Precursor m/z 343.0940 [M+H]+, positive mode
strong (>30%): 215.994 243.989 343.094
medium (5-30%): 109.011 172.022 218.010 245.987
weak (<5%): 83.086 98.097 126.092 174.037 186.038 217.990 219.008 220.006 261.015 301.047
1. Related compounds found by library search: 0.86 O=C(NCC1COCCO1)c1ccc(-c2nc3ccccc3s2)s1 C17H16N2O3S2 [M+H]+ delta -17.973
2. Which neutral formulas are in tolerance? C11H15F4N4O2P (-0.4 ppm), C18H18N2OS2 (+2.0 ppm), C13H13F3N6S (-2.1 ppm), C10H19F5N2OS2 (+2.4 ppm), C22H14O4 (-7.3 ppm); 101 CHNOPSFCl formulas within 10 ppm
3. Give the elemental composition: C18H18N2OS2
4. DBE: 11
5. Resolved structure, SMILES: CC1CCC(C)N1C(=O)c1ccc(-c2nc3ccccc3s2)s1
6. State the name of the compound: 2-[5-(2,5-dimethylpyrrolidine-1-carbonyl)thiophen-2-yl]-1,3-benzothiazole
7. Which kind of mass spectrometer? Bruker timsTOF Pro 2
8. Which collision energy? 20/40/60 eV combined
9. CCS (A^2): 184.1
